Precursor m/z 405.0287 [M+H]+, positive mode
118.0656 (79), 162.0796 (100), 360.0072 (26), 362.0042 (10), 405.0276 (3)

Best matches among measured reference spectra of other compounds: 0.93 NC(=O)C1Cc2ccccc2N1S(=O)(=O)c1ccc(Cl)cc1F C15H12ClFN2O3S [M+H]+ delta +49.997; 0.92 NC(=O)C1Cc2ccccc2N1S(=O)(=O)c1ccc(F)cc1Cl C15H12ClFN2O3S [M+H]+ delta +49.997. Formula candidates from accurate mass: C16H12ClF3N2O3S (+1.2 ppm), C20H9F4O3P (-2.8 ppm), C16H9F5N2O3S (-9.9 ppm); 279 CHNOPSFCl formulas within 10 ppm. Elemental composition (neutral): C16H12ClF3N2O3S. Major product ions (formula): 360.0072 C15H10ClF3NO2S+; 118.0656 C8H8N+. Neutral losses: CH3NO (formamide (or NH3 + CO)) to 360.0072. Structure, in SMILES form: NC(=O)C1Cc2ccccc2N1S(=O)(=O)c1ccc(Cl)c(C(F)(F)F)c1. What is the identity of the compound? (2S)-1-[4-chloro-3-(trifluoromethyl)benzenesulfonyl]-2,3-dihydro-1H-indole-2-carboxamide. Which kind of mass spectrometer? Bruker timsTOF Pro 2. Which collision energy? 20 eV. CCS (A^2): 182.4.
